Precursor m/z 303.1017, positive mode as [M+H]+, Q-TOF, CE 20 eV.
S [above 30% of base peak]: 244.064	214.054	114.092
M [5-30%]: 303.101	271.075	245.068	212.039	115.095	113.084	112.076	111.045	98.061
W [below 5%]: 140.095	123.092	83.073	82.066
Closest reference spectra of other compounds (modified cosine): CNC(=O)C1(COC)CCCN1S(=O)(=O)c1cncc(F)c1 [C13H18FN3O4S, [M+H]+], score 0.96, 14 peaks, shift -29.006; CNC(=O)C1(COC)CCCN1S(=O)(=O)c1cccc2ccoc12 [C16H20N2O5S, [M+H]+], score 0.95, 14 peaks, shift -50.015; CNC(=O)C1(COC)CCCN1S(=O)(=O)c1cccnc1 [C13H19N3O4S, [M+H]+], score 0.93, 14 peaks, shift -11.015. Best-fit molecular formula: C12H18N2O5S. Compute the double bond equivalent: 5. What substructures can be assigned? amide; methoxy; sulfonamide; pyrrolidine; furan. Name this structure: 1-(furan-3-sulfonyl)-2-(methoxymethyl)-N-methylpyrrolidine-2-carboxamide. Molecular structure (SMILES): CNC(=O)C1(COC)CCCN1S(=O)(=O)c1ccoc1.
